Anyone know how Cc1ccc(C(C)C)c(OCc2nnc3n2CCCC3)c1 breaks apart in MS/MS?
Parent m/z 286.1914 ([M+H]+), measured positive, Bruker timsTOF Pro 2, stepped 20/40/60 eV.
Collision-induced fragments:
SHORT, 0-5%	95.060; 96.056; 97.064; 110.072; 226.135; 243.137; 244.145
MEDIUM, 5-30%	122.072
TALL, 30-100%	136.088; 137.095; 286.192
Ion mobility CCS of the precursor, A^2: 176.2
